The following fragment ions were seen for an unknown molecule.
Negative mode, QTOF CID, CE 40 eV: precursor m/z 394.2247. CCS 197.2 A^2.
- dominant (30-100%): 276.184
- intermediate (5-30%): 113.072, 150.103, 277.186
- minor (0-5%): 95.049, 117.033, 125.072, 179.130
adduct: [M-H]-
neutral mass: 395.2321
precursor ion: C22H28N5O2-
fragments: 276.184 C14H22N5O-, 179.130 C9H15N4-, 150.103 C8H12N3-, 113.072 C5H9N2O-
formula: C22H29N5O2
rdbe: 11
groups: amide, benzene ring, pyrrolidine
smiles: O=C(NCCc1nnc2n1CCCCC2)C1CCCN1C(=O)Cc1ccccc1
